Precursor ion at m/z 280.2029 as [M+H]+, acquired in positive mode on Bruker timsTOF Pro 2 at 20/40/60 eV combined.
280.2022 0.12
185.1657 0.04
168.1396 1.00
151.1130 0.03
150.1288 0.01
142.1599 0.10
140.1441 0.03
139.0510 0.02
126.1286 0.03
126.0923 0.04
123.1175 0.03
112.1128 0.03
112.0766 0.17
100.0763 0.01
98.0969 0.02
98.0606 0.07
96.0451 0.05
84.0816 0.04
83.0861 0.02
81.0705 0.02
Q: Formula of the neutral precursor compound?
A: C15H25N3O2
Q: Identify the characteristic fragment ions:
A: 84.0816 = tetrahydropyridinium (piperidine type)
Q: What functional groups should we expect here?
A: urea; piperidine
Q: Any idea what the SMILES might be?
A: Cc1ocnc1CNC(=O)N1CCCCC1CC(C)C
